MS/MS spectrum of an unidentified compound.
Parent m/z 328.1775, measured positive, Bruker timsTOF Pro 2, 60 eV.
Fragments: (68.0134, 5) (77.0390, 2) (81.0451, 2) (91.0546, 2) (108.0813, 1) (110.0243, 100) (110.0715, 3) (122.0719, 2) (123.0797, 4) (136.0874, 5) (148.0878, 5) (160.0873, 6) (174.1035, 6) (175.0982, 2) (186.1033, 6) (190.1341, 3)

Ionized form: [M+H]+
Composition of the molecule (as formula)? C17H21N5O2
Identify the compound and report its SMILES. Cc1ocnc1C(=O)N1CC(c2nc(C3CC3)n[nH]2)C(C2CC2)C1
Name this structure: 3-cyclopropyl-5-[(3R,4R)-4-cyclopropyl-1-(5-methyl-1,3-oxazole-4-carbonyl)pyrrolidin-3-yl]-1H-1,2,4-triazole
